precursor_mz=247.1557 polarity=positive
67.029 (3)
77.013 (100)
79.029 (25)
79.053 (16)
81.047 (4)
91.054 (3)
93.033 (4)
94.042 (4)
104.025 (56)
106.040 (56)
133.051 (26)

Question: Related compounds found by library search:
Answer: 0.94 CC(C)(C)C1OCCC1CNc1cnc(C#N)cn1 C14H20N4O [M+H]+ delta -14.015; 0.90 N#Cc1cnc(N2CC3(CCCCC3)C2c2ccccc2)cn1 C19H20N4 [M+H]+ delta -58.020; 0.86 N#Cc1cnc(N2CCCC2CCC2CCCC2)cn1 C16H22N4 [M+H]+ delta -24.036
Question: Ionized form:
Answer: [M+H]+
Question: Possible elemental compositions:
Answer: C13H18N4O (+1.5 ppm), C13H26S2 (+3.4 ppm), C11H23N2O2P (-5.2 ppm); 7 CHNOPSFCl formulas within 10 ppm
Question: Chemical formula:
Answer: C13H18N4O
Question: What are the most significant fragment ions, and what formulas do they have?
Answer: 106.040 C5H4N3+; 104.025 C5H2N3+; 77.013 C4HN2+
Question: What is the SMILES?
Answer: CC(C)C1OCCC1CNc1cnc(C#N)cn1
Question: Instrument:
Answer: Bruker timsTOF Pro 2
Question: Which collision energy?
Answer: 60 eV
Question: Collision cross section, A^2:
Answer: 159.4
